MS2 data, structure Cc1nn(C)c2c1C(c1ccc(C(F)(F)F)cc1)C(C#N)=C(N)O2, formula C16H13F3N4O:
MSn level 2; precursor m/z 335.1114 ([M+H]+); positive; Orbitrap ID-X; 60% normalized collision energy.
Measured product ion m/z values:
84.0441 / 26,
129.0697 / 100,
183.0419 / 10 (C10H6F3+),
184.0759 / 34 (C12H10NO+),
197.0575 / 11,
198.0653 / 47,
199.0368 / 10 (C10H6F3O+),
201.1025 / 30 (C12H13N2O+),
210.0529 / 19 (C11H7F3N+),
212.0685 / 35,
228.0635 / 36,
238.0478 / 48 (C12H7F3NO+),
241.0951 / 17 (C12H12F3N2+),
252.0636 / 35 (C13H9F3NO+),
255.0746 / 9 (C12H10F3N2O+),
269.0903 / 96 (C13H12F3N2O+)
